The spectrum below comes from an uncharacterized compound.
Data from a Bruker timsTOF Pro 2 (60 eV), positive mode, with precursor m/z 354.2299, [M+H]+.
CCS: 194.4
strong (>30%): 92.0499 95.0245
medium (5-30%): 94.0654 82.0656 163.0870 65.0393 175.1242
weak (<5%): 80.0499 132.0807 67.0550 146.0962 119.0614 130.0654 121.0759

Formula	C20H27N5O
Smiles	O=C(NC1CCN(Cc2cccnc2)CC1)c1ccn(C2CCCC2)n1
